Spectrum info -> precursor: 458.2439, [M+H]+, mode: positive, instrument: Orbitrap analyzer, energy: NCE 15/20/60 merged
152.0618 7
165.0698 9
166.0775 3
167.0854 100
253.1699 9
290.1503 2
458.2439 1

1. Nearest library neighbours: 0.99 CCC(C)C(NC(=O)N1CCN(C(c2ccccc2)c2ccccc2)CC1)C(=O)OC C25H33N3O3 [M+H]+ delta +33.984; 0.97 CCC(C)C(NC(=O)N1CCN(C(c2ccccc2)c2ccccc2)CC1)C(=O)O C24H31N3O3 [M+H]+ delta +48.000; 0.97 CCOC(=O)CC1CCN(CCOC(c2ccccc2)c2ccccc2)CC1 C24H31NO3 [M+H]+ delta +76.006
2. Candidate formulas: C28H31N3O3 (+0.2 ppm), C27H36ClNO3 (-3.8 ppm), C18H38ClFN5O3P (-4.1 ppm); 63 CHNOPSFCl formulas within 5 ppm
3. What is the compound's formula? C28H31N3O3
4. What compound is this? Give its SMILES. c1cccc(CC(NC(=O)N2CCN(C(c3ccccc3)c3ccccc3)CC2)C(=O)OC)c1
